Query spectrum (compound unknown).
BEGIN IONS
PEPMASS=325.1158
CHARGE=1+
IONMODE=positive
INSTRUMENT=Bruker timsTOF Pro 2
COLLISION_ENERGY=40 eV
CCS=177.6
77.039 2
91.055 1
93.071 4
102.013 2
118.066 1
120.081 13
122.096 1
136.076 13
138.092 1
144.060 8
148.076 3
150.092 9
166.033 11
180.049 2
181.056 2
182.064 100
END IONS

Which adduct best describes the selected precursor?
[M+H]+
Theoretical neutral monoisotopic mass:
324.1079
Assigned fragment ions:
182.064 C9H12NOS+, 166.033 C8H8NOS+, 150.092 C9H12NO+, 144.060 C5H10N3S+, 136.076 C8H10NO+, 120.081 C8H10N+
Formula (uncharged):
C14H20N4OS2
Canonical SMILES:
CCCNc1nnc(SCc2ncc(C)c(OC)c2C)s1
